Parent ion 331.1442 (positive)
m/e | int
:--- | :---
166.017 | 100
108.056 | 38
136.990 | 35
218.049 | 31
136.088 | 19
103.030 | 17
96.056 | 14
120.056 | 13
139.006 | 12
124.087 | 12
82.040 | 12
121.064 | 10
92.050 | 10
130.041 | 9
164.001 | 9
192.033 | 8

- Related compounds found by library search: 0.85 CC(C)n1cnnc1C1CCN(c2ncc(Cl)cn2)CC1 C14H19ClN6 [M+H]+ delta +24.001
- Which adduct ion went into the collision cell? [M+H]+
- Which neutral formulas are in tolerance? C11H16F2N8O2 (+1.5 ppm), C16H19ClN6 (+2.9 ppm), C15H20F2N2O4 (-6.6 ppm), C10H26N4O4S2 (-7.9 ppm); 58 CHNOPSFCl formulas within 10 ppm
- Which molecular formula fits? C16H19ClN6
- What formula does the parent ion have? C16H20ClN6+
- MS2 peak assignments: 218.049 C11H9ClN3+, 166.017 C7H5ClN3+, 136.990 C6H2ClN2+, 136.088 C7H10N3+, 108.056 C5H6N3+
- Structure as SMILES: C1CC(c2nncn2C(C)C)CCN1c1ncc(C#N)cc1Cl
- MS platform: Bruker timsTOF Pro 2
- CE: 60 eV
- CCS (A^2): 178.9
